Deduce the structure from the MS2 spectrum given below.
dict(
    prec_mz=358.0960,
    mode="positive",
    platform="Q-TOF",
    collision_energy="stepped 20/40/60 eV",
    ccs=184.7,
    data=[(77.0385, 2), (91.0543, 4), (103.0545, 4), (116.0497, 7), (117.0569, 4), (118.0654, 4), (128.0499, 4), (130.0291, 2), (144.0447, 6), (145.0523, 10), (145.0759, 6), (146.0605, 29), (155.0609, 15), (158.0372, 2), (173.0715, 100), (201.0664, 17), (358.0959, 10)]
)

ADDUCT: [M+H]+
FRAGMENTS: 201.0664 C11H9N2O2+; 173.0715 C10H9N2O+; 155.0609 C10H7N2+; 146.0605 C9H8NO+; 116.0497 C8H6N+
FORMULA: C18H16ClN3O3
GROUPS: amide; methoxy; benzene ring; aryl chloride
SMILES: COc1ccc(NC(=O)Cc2nn(C)c(=O)c3ccccc23)cc1Cl
NAME: N-(3-chloro-4-methoxyphenyl)-2-(3-methyl-4-oxo-3,4-dihydrophthalazin-1-yl)acetamide
